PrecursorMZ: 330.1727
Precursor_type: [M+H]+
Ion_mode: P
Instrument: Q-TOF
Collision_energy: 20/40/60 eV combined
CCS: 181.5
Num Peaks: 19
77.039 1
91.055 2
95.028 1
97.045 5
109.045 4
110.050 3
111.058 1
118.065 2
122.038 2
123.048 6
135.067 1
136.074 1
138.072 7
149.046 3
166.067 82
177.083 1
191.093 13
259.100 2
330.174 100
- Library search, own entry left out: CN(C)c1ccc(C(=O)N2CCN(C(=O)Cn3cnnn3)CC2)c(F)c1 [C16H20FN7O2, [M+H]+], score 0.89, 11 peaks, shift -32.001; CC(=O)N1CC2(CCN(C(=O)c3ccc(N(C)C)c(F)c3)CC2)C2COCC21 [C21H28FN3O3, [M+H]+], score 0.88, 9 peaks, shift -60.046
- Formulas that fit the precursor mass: C17H20FN5O (+0.7 ppm), C9H24FN7O3S (+2.7 ppm), C14H21F2N5O2 (-2.8 ppm), C12H23N7O2S (+6.2 ppm), C10H25FN5O4P (+7.9 ppm); 35 CHNOPSFCl formulas within 10 ppm
- From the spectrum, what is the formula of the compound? C17H20FN5O
- What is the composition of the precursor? C17H21FN5O+
- What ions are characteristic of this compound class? 109.045 = fluorobenzyl
- What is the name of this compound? 4-(dimethylamino)-2-fluoro-N-[4-(pyrrolidin-1-yl)pyrimidin-5-yl]benzamide
- SMILES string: CN(C)c1ccc(C(=O)Nc2cncnc2N2CCCC2)c(F)c1
